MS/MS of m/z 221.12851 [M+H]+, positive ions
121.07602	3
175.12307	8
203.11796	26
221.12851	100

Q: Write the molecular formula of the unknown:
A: C12H16N2O2
Q: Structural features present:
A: carboxylic acid; pyridine; piperidine
Q: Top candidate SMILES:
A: Cc1ccc(N2CCC(C(=O)O)CC2)nc1
Q: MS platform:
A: Orbitrap ID-X
Q: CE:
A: NCE 20%
